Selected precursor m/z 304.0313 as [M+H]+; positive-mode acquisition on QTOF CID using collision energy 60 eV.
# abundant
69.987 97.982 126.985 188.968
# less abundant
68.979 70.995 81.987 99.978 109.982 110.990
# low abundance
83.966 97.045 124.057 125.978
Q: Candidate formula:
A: C11H13NO5S2
Q: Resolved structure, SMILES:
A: CS(=O)(=O)c1ccc(C(=O)NCC2(C(=O)O)CC2)s1
